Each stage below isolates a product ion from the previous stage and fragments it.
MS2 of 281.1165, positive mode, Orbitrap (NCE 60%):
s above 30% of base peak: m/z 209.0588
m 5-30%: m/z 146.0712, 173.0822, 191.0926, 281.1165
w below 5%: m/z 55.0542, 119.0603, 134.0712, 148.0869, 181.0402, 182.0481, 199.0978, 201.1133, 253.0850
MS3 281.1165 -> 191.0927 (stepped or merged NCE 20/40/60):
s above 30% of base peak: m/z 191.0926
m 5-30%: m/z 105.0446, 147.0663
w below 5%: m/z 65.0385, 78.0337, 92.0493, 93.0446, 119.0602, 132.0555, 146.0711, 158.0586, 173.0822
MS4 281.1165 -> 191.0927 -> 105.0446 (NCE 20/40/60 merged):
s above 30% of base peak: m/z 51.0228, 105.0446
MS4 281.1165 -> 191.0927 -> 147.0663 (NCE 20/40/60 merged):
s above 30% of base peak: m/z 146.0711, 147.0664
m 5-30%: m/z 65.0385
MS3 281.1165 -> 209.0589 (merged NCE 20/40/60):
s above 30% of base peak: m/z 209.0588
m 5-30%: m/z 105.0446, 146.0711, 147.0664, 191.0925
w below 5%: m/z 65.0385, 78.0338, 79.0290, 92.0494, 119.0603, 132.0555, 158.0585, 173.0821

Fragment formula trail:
C13H18ClN4O+ -(C4H8O)-> C9H10ClN4+
1. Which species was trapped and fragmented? [M+H]+
2. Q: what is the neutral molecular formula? C13H17ClN4O
3. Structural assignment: c1(C)nn(C)c2nc(N3CCC(O)CC3)cc(Cl)c12
